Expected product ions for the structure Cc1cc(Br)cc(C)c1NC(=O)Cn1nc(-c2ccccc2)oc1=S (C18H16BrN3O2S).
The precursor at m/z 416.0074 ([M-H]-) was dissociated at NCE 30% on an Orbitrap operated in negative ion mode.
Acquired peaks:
177.011 = 100 C8H5N2OS- / 342.023 = 40 / 117.045 = 27 / 222.986 = 26 / 57.975 = 21 / 145.040 = 18 / 41.998 = 14 CNO- / 161.034 = 14
